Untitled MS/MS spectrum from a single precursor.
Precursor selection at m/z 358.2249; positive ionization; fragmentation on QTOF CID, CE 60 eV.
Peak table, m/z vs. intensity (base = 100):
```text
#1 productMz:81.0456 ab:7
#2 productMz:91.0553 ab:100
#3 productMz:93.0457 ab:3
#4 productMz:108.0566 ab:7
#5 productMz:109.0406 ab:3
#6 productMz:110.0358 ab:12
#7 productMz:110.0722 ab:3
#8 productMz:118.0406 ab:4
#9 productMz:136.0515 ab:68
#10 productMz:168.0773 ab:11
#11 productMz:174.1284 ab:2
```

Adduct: [M+H]+
Formula: C19H27N5O2
Smiles: COCCn1ccc(NC(=O)NC2CCN(Cc3ccccc3)CC2)n1
